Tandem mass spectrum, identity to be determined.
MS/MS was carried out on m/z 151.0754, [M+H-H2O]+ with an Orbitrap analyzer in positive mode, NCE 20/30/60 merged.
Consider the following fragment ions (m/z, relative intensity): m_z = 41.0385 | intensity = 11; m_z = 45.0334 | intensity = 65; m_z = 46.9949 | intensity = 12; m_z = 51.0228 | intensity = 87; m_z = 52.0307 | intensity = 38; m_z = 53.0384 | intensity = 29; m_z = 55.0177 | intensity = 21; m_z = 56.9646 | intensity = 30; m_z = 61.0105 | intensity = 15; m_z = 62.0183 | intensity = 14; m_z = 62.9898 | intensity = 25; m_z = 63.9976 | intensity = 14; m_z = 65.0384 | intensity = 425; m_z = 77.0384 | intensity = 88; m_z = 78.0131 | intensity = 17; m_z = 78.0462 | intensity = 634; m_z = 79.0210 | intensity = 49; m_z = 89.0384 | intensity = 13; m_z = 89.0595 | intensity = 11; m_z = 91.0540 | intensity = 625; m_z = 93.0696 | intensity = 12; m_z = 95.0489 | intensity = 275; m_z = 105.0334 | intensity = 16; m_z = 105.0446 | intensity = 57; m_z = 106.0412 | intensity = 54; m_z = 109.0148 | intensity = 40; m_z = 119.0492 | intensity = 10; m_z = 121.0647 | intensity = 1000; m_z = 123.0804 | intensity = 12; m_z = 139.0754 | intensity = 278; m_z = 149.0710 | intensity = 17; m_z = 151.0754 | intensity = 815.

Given [M+H-H2O]+, one obtains M = 151.0754 + 17.0033 = 168.0787 Da.
5 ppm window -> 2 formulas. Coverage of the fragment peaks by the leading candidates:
C9H12O3 +0.3 ppm, 93%
Chosen: C9H12O3. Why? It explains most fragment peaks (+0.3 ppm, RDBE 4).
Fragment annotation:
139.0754 C8H11O2+, loss of C
121.0647 C8H9O+, loss of formaldehyde (CH2O); methoxybenzyl
106.0412 C7H6O+, loss of C2H5O
95.0489 C6H7O+, loss of C3H4O
91.0540 C7H7+, loss of C2H4O2; benzyl/tropylium
78.0462 C6H6+, loss of C3H5O2
77.0384 C6H5+, loss of C3H6O2 (methyl acetate or propionic acid); phenyl
Which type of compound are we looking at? Benzenoids > Benzene and substituted derivatives > Methoxybenzenes
Identification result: 2,4-Dimethoxybenzyl alcohol (C9H12O3) with SMILES COc1ccc(CO)c(OC)c1.
